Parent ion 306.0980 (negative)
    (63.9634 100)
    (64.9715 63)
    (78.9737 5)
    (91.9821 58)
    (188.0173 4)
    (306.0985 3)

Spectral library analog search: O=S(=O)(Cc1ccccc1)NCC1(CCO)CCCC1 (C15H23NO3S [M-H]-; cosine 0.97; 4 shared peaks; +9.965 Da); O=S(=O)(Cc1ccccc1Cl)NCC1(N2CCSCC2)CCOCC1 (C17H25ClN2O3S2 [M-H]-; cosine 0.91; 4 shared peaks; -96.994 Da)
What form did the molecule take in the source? [M-H]-
Molecular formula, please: C16H18FNO2S
Name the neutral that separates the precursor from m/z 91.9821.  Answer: C15H15F
Structure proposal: O=S(=O)(Cc1ccc(F)cc1)NCCCc1ccccc1
Instrument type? Bruker timsTOF Pro 2
Which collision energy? 40 eV
Collision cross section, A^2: 173.7
